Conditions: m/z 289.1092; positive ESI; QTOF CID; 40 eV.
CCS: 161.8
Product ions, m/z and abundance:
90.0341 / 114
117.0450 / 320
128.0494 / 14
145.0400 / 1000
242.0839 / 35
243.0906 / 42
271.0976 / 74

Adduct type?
[M+H]+
Assigned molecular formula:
C17H12N4O
2D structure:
O=C(Nc1cccc2cccnc12)c1cccc2cn[nH]c12
Assigned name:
N-(quinolin-8-yl)-1H-indazole-7-carboxamide
